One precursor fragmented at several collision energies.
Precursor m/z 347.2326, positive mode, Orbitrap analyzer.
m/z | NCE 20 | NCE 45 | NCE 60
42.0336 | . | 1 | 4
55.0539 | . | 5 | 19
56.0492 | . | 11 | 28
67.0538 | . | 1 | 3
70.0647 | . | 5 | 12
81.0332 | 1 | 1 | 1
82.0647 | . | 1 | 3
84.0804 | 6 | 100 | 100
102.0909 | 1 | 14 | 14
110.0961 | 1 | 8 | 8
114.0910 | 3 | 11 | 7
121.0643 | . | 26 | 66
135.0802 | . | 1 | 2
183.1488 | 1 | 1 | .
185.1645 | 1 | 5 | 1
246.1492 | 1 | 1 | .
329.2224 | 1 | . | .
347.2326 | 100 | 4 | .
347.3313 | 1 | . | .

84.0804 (C5H10N+) becomes the base peak at high energy, while 347.2326 (C20H31N2O3+) holds that role at low energy.
Adduct: [M+H]+
Fragments: 121.0643 C8H9O+, 114.0910 C6H12NO+, 102.0909 C5H12NO+, 84.0804 C5H10N+, 70.0647 C4H8N+, 56.0492 C3H6N+, 55.0539 C4H7+
Formula: C20H30N2O3
Smiles: COc1ccc(CCC(=O)N2CCC(N3CCC(OC)C3)CC2)cc1
